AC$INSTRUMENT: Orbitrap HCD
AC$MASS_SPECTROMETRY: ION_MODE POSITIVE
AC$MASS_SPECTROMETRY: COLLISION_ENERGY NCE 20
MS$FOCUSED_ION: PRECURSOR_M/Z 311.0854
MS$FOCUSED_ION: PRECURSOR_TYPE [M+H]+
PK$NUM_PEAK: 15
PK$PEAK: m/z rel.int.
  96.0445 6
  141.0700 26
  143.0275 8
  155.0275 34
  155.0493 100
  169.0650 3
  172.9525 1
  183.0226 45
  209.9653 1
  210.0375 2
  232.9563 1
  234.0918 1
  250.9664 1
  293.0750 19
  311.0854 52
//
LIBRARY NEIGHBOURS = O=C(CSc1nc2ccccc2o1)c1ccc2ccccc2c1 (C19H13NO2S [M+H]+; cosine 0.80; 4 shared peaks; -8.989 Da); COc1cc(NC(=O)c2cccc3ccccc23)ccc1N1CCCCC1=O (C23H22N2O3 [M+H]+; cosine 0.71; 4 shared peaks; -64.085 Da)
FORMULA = C17H14N2O2S
FRAGMENTS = 293.0750 C17H13N2OS+; 183.0226 C7H7N2O2S+; 155.0493 C11H7O+; 155.0275 C6H7N2OS+; 143.0275 C5H7N2OS+; 141.0700 C11H9+
RDBE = 12
CLASS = Benzenoids / Naphthalenes
GROUPS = ketone, thioether, benzene ring, pyrimidine
SMILES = Cc1cc(=O)nc(SCC(=O)c2cccc3ccccc23)[nH]1
